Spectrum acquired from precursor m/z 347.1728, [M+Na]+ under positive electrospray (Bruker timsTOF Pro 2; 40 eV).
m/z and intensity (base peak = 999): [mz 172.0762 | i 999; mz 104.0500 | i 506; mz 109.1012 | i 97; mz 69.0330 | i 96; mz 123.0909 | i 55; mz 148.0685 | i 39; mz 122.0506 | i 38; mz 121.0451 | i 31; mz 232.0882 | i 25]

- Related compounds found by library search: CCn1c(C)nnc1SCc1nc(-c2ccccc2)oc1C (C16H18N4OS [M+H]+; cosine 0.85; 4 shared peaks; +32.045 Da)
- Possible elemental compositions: C20H24N2O2 (-0.6 ppm), C15H27F3N2S (-3.5 ppm), C15H30FO4P (-9.2 ppm); 27 CHNOPSFCl formulas within 10 ppm
- What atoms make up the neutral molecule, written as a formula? C20H24N2O2
- rdbe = 10
- Tentative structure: CCOC(C(=O)NC1CCN(c2ccccc2)C1)c1ccccc1
